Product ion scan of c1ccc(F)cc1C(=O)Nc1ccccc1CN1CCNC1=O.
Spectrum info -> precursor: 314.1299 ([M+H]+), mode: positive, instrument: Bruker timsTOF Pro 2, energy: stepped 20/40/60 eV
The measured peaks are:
>30%: 95.030 [C6H4F+], 123.025 [C7H4FO+], 132.045, 228.083 [C14H11FNO+]. 5-30%: 75.023 [C6H3+], 77.039 [C6H5+], 99.056 [C4H7N2O+], 104.050, 109.046 [C7H6F+], 212.085, 296.120 [C17H15FN3O+], 314.130 [C17H17FN3O2+]. <5%: 74.015, 106.066, 174.103 [C10H12N3+], 183.061, 210.071 [C14H9FN+], 211.070.
